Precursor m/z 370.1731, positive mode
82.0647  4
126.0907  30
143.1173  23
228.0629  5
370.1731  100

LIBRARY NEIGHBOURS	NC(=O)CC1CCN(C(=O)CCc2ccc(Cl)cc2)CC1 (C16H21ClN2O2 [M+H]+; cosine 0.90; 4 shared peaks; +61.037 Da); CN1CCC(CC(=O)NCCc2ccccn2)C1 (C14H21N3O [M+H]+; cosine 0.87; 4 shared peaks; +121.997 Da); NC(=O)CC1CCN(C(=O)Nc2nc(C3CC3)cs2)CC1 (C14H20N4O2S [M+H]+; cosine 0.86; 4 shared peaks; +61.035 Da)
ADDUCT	[M+H]+
FORMULA	C18H22F3N3O2
FRAGMENTS	228.0629 C11H9F3NO+, 143.1173 C7H15N2O+, 126.0907 C7H12NO+
RDBE	8
GROUPS	amide; lactam; secondary amine; benzene ring; pyrrolidine; trifluoromethyl
SMILES	O=C(CCC1CCNC1)NC1CC(=O)N(c2cccc(C(F)(F)F)c2)C1
INSTRUMENT	Orbitrap ID-X
COLLISION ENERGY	20% (normalized)
